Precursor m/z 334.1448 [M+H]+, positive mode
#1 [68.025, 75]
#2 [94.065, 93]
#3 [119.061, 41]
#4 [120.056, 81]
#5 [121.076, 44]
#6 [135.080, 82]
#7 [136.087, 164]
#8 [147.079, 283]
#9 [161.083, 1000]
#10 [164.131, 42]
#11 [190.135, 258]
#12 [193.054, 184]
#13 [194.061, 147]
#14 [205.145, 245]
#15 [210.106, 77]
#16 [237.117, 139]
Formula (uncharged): C14H19N7OS
Main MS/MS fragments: 205.145 C11H17N4+, 193.054 C8H9N4S+, 161.083 C8H9N4+
What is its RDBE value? 9
Molecular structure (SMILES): CCCCc1c(C)nc2nc(SCc3nc(=O)[nH][nH]3)nn2c1C
Instrument: Bruker timsTOF Pro 2
Collision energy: 60 eV
Collision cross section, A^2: 183.2
